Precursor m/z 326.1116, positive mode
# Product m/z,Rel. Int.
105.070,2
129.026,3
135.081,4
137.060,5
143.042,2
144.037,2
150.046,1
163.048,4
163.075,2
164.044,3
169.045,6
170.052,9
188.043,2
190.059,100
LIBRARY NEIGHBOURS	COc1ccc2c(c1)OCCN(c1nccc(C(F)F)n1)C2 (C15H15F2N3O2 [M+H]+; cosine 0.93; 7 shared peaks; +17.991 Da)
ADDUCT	[M+H]+
CANDIDATE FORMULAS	C15H14F3N3O2 (+1.6 ppm), C20H17ClFN (+3.0 ppm), C10H15ClF3N7 (+4.2 ppm); 59 CHNOPSFCl formulas within 10 ppm
FORMULA	C15H14F3N3O2
FRAGMENTS	190.059 C7H7F3N3+, 170.052 C7H6F2N3+, 164.044 C5H5F3N3+, 137.060 C8H9O2+
SMILES	COc1ccc2c(c1)OCCN(c1nccc(C(F)(F)F)n1)C2
INSTRUMENT	Bruker timsTOF Pro 2
COLLISION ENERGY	40 eV
CCS	168.8
